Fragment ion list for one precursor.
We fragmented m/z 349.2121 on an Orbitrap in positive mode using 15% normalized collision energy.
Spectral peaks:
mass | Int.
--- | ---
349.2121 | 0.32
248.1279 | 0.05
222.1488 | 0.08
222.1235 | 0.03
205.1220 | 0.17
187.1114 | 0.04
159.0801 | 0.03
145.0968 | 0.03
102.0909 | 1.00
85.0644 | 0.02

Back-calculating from [M+H]+, 349.2121 - 1.0073 yields a neutral mass of 348.2048 Da.
For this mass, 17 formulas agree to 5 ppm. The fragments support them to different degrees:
C19H28N2O4 -0.2 ppm, 98%
C9H26F2N8O4 +0.9 ppm, 83%
C12H28N8O2S -2.2 ppm, 94%
C12H25FN8O3 +4.2 ppm, 96%
Best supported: C19H28N2O4, mass error -0.2 ppm, RDBE 7.
How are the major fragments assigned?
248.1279 C14H18NO3+, loss of C5H11NO
222.1488 C13H20NO2+, loss of C6H9NO2
205.1220 C13H17O2+, loss of C6H12N2O2
187.1114 C13H15O+, loss of C6H14N2O3
102.0909 C5H12NO+, loss of C14H17NO3
The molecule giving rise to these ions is c1(OC)ccc(C2(CNC(=O)NC3CCOCC3)CCOCC2)cc1 (C19H28N2O4).
